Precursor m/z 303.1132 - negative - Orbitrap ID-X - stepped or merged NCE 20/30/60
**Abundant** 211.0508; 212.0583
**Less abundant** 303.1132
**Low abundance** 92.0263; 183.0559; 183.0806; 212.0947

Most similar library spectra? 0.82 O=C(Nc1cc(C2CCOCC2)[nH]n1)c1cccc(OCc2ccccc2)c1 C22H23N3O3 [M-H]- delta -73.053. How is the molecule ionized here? [M-H]-. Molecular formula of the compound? C19H16N2O2. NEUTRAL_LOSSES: C7H8 (toluene) to 211.0508. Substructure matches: amide; benzene ring; pyridine. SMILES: O=C(Nc1cccnc1)c1ccc(OCc2ccccc2)cc1.
